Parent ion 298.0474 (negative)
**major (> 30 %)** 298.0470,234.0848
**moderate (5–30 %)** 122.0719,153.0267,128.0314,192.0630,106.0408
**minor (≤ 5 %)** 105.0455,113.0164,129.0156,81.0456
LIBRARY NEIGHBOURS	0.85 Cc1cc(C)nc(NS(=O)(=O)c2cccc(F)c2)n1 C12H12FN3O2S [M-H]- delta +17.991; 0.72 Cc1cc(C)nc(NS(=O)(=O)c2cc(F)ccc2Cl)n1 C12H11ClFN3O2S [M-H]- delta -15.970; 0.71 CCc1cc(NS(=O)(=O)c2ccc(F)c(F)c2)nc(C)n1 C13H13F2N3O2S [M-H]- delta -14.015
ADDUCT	[M-H]-
NEUTRAL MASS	299.0540
FORMULA	C12H11F2N3O2S
FRAGMENTS	122.0719 C6H8N3-, 106.0408 C5H4N3-, 105.0455 C6H5N2-
GROUPS	sulfonamide, benzene ring, pyrimidine, aryl fluoride
SMILES	c1(F)cc(F)cc(S(=O)(=O)Nc2nc(C)cc(C)n2)c1
INSTRUMENT	Bruker timsTOF Pro 2
COLLISION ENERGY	stepped 20/40/60 eV
CCS	252.6
